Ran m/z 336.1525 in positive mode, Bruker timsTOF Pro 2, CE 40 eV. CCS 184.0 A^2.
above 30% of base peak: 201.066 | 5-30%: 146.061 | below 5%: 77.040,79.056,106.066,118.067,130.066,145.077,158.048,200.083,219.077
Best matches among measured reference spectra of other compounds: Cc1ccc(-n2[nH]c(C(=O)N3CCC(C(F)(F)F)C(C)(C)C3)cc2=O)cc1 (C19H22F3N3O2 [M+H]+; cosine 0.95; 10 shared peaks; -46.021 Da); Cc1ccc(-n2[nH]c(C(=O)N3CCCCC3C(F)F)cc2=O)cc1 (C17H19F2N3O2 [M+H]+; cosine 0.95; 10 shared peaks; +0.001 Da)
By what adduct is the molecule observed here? [M+H]+
What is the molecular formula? C17H19F2N3O2
Best-matching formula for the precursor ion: C17H20F2N3O2+
What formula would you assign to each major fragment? 201.066 C11H9N2O2+, 130.066 C6H9FNO+
Compute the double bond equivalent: 9
Output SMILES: Cc1ccc(-n2[nH]c(C(=O)NC3(C(F)F)CCCC3)cc2=O)cc1
